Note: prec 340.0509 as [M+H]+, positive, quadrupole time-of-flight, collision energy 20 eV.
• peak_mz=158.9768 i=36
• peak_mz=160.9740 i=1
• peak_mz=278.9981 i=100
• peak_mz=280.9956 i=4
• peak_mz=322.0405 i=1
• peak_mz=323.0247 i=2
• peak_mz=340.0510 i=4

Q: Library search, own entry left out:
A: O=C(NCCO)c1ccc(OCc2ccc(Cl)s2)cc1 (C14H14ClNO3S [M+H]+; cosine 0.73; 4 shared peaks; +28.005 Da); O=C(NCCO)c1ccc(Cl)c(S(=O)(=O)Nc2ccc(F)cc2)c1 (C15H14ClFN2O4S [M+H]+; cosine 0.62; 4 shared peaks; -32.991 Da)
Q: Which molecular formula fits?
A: C16H15Cl2NO3
Q: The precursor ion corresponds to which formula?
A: C16H16Cl2NO3+
Q: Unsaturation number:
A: 9
Q: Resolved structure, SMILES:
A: c1(C(=O)NCCO)ccc(OCc2ccc(Cl)c(Cl)c2)cc1
